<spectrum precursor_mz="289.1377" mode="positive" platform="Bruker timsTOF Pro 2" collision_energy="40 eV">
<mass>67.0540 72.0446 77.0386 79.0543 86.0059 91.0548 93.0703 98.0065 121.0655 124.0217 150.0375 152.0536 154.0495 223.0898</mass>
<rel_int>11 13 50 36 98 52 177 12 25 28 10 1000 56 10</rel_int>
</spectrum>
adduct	[M+H]+
candidate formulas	C16H20N2OS (+2.7 ppm), C13H18F6 (-2.9 ppm), C18H18F2O (-7.5 ppm), C8H17ClN10 (-7.6 ppm); 29 CHNOPSFCl formulas within 10 ppm
formula	C16H20N2OS
smiles	O=C(NC1(c2nccs2)CCCC1)C1CC2C=CC1C2
